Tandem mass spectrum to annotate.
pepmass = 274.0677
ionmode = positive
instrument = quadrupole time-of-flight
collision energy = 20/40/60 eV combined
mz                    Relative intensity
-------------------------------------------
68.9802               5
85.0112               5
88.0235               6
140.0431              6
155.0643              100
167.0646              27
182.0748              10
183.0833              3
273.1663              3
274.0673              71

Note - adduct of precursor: [M+H-CH3OH]+. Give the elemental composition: C11H19N3O3S2. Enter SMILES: COCCS(=O)(=O)N1CCc2nc(N(C)C)sc2C1.
